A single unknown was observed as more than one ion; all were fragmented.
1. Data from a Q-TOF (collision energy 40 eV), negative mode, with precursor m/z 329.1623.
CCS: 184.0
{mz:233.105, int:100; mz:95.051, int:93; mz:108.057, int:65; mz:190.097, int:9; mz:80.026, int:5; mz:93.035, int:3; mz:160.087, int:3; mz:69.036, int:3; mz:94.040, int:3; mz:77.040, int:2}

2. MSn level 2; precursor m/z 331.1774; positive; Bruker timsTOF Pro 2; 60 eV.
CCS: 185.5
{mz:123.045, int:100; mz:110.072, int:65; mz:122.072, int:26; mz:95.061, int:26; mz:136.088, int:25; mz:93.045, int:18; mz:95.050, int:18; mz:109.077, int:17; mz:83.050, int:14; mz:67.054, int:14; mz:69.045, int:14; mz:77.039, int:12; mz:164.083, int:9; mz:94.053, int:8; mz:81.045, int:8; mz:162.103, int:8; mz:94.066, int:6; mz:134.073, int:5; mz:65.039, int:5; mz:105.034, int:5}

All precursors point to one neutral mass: 330.1696 from 329.1623 as [M-H]-, 330.1701 from 331.1774 as [M+H]+.
Formula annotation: C17H22N4O3
Q: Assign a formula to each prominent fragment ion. from the [M-H]- precursor, 233.105 C11H13N4O2-, 190.097 C10H12N3O-, 108.057 C5H6N3-, 95.051 C6H7O-, 93.035 C6H5O-
Which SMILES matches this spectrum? CCc1ccoc1C(=O)NC1CCOCC1Nc1ccnc(C)n1
